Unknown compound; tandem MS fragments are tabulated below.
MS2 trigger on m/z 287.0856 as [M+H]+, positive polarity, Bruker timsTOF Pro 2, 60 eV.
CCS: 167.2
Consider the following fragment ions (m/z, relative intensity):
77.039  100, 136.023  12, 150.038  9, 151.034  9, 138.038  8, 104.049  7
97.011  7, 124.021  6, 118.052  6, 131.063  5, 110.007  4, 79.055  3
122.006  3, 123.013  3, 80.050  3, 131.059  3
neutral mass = 286.0776
precursor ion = C15H15N2O2S+
diagnostic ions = 77.039 = phenyl
formula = C15H14N2O2S
smiles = Cc1sc(NC(=O)COc2ccccc2)c(C#N)c1C
name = N-(3-cyano-4,5-dimethylthiophen-2-yl)-2-phenoxyacetamide
